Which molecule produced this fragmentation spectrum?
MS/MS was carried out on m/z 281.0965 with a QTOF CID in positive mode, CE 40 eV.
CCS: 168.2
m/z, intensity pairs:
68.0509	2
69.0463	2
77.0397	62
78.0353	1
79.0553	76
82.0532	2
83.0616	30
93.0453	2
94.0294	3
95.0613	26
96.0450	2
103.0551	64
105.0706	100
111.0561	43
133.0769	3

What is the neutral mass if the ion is [M+H]+? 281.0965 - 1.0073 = 280.0892 Da.
Mass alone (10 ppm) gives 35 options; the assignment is C13H16N2O3S, error +3.8 ppm, RDBE 7.
Top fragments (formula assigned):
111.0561 C5H7N2O+, loss of C8H10O2S
105.0706 C8H9+, loss of C5H8N2O3S
103.0551 C8H7+, loss of C5H10N2O3S
95.0613 C5H7N2+, loss of C8H10O3S
94.0294 C5H4NO+, loss of C8H13NO2S
83.0616 C4H7N2+, loss of C9H10O3S
79.0553 C6H7+, loss of C7H10N2O3S
77.0397 C6H5+, loss of C7H12N2O3S; phenyl
Substructure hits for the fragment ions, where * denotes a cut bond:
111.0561 *NCCc1cnoc1
105.0706 *c1cccc(CC)c1
103.0551 *c1cccc(CC)c1
94.0294 *CCc1cnoc1
The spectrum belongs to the C13H16N2O3S compound c1(S(=O)(=O)NCCc2cnoc2)cccc(CC)c1.
